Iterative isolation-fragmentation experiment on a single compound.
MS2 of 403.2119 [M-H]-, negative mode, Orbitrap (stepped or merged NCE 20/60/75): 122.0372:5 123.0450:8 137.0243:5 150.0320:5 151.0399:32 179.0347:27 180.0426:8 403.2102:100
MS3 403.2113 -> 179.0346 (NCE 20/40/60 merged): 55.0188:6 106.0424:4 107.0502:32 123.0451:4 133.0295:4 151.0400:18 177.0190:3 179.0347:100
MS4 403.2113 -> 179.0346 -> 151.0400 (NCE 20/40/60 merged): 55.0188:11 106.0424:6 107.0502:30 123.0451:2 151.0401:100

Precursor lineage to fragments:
C23H31O6- -(C14H24O2)-> C9H7O4- -(CO)-> C8H7O3-
Q: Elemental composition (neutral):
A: C23H32O6
Q: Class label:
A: Organoheterocyclic compounds / Benzofurans
Q: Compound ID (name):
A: Mer NF5003B
Q: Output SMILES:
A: C1CC(C)C2(Cc3c(O)cc(CO)c(C=O)c3O2)C2(C)CC(O)C(O)C(C)(C)C12
